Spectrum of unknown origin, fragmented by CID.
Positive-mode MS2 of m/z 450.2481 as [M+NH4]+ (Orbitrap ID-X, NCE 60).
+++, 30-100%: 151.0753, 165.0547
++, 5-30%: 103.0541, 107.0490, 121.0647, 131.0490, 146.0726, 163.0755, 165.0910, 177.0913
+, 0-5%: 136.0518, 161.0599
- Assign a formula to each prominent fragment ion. 177.0913 C11H13O2+, 165.0547 C9H9O3+, 151.0753 C9H11O2+
- Which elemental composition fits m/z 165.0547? C9H9O3+
- Notable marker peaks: 121.0647 = methoxybenzyl, 107.0490 = hydroxybenzyl
- Which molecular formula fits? C24H32O7
- What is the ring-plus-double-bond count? 9
- Which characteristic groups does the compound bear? methoxy, benzene ring
- Compound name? Niranthin
- Proposed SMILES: COCC(Cc1ccc(OC)c(OC)c1)C(COC)Cc1cc(OC)c2c(c1)OCO2
- Taxonomic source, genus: Phyllanthus
